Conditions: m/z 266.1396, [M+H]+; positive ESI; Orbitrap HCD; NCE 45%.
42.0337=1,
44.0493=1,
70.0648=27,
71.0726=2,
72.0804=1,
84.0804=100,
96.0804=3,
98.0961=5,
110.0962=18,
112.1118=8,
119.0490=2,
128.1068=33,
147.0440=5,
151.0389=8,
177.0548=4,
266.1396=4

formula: C14H19NO4
fragments: 128.1068 C7H14NO+, 112.1118 C7H14N+, 110.0962 C7H12N+, 84.0804 C5H10N+, 70.0648 C4H8N+
groups: alcohol; tertiary amine; benzene ring; pyrrolidine
smiles: OC(COc1ccc2c(c1)OCO2)CN1CCCC1
